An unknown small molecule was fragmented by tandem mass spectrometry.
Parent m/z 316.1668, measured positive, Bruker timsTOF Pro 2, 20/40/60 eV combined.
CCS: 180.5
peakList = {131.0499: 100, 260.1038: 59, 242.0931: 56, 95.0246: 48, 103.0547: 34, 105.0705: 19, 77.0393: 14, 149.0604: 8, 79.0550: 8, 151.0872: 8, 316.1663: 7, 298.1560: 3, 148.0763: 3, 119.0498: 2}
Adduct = [M+H]+
Formula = C17H21N3O3
Smiles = c1c(C(=O)NCCc2ccc(C(=O)O)cc2)cnn1C(C)(C)C
